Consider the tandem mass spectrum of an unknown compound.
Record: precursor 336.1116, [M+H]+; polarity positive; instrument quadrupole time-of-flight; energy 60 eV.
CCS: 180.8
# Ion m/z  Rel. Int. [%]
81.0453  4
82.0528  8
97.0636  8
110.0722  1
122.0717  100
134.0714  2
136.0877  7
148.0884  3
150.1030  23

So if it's [M+H]+, the molecule itself is 336.1116 - 1.0073 = 335.1043 Da.
Mass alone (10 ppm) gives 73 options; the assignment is C16H18ClN3O3, error +2.0 ppm, RDBE 9.
Which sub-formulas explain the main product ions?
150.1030 C8H12N3+, loss of C8H7ClO3
136.0877 C7H10N3+, loss of C9H9ClO3
122.0717 C6H8N3+, loss of C10H11ClO3
97.0636 C6H9O+, loss of C10H10ClN3O2
Substructure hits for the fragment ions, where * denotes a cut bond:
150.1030 *Cc1nnc2n1CCC(*)CC2
136.0877 *c1nnc2n1CCC(*)CC2
Everything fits c12nnc(COc3ccc(Cl)cc3)n1CCC(C(=O)OC)CC2, a C16H18ClN3O3 molecule.
